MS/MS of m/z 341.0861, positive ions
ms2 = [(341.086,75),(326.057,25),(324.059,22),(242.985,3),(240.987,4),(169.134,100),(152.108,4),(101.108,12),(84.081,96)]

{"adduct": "[M+H]+", "formula": "C15H21BrN2O2", "groups": "amide, primary amine, benzene ring, piperidine, aryl bromide", "name": "1-(3-aminopiperidin-1-yl)-4-(2-bromophenoxy)butan-1-one", "smiles": "NC1CCCN(C(=O)CCCOc2ccccc2Br)C1", "instrument": "Bruker timsTOF Pro 2", "collision_energy": "20 eV", "ccs": "163.7"}
